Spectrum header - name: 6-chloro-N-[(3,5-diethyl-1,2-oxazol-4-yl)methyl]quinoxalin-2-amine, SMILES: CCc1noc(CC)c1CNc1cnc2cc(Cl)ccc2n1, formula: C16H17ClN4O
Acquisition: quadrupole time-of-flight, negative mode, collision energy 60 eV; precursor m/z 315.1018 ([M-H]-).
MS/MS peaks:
151.007  1.00
178.018  0.77
115.030  0.44
142.040  0.09
175.006  0.06
202.017  0.02
96.046  0.02
